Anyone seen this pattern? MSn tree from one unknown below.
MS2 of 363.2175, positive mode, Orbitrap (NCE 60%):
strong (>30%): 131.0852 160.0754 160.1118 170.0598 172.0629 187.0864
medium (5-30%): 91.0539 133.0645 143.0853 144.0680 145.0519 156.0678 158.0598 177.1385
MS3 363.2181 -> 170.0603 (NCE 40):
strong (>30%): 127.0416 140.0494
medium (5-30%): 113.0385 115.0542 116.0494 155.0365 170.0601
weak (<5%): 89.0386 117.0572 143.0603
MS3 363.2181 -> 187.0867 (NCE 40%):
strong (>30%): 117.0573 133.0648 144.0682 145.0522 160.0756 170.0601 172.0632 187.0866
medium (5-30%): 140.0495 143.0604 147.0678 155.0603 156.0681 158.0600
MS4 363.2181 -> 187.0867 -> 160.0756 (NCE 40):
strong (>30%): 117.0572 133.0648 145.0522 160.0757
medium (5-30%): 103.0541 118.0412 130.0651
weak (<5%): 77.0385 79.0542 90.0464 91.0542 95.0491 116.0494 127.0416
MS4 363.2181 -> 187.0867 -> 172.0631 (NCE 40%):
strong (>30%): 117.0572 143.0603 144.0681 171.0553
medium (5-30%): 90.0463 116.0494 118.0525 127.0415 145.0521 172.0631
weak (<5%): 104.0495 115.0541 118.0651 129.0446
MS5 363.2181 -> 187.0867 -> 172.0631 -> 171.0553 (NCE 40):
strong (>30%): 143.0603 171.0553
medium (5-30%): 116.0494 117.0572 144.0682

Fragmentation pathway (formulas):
C22H27N4O+ -(C11H19N3)-> C11H8NO+
C22H27N4O+ -(C11H16N2)-> C11H11N2O+ -(CHN)-> C10H10NO+
C22H27N4O+ -(C11H16N2)-> C11H11N2O+ -(CH3)-> C10H8N2O+ -(H)-> C10H7N2O+
- Fragmented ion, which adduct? [M+H]+
- Which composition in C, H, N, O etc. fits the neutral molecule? C22H26N4O
- Structure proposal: COc1ccc(-c2[nH]ncc2CN2CC(CN)C(c3ccccc3)C2)cc1
